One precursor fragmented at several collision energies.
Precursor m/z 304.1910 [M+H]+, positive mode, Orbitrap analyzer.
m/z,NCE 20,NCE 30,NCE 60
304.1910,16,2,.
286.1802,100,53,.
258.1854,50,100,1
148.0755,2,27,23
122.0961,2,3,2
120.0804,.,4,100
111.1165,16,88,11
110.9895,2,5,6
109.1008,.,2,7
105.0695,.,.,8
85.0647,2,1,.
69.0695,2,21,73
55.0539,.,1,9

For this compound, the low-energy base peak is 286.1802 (C18H24NO2+) and the high-energy base peak is 120.0804 (C8H10N+).
What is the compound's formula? C18H25NO3. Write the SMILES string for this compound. Cc1ccc(NC(=O)C2CCC(C)(C(=O)O)C2(C)C)cc1C.
